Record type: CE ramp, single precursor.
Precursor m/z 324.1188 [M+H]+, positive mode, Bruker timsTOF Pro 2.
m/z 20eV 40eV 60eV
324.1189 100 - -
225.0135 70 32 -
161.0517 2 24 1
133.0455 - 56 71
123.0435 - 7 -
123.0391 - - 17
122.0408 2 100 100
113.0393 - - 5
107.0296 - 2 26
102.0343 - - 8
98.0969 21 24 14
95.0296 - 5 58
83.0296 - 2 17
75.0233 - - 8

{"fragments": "225.0135 C9H6FN2O2S+; 161.0517 C9H6FN2+; 98.0969 C6H12N+; 95.0296 C6H4F+", "formula": "C15H18FN3O2S", "smiles": "CCC1CCN(S(=O)(=O)c2cnn(-c3ccccc3F)c2)C1", "name": "4-[(3-ethylpyrrolidin-1-yl)sulfonyl]-1-(2-fluorophenyl)-1H-pyrazole"}
